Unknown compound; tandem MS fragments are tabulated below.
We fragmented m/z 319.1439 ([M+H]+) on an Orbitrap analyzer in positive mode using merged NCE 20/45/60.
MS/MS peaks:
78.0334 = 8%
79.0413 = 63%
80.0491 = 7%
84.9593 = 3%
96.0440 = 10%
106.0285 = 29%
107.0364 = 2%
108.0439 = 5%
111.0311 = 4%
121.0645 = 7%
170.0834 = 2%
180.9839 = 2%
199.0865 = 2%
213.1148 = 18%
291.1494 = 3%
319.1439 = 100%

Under [M+H]+, neutral M equals 319.1439 - 1.0073 = 318.1366 Da.
Q: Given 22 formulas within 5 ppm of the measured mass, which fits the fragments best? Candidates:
C10H16F2N8O2 +0.6 ppm, 97%
C20H18N2O2 -0.6 ppm, 97%
C11H20FN6O2P -1.0 ppm, 97%
C17H19FN2O3 -4.2 ppm, 97%
Rather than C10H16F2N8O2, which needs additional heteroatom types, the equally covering C20H18N2O2 is selected (-0.6 ppm, RDBE 13).
Explained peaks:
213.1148 C14H15NO+, loss of C6H4NO
121.0645 C8H9O+, loss of C12H10N2O
106.0285 C6H4NO+, loss of C14H15NO
79.0413 C5H5N+, loss of C15H14NO2
78.0334 C5H4N+, loss of C15H15NO2
Fragment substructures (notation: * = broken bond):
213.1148 *Nc1ccc(Oc2ccc(C)c(C)c2)cc1
121.0645 *Oc1ccc(C)c(C)c1
106.0285 *C(=O)c1ccncc1
79.0413 *c1ccncc1
Solution: N-[4-(3,4-dimethylphenoxy)phenyl]isonicotinamide (C20H18N2O2), SMILES Cc1ccc(Oc2ccc(NC(=O)c3ccncc3)cc2)cc1C.
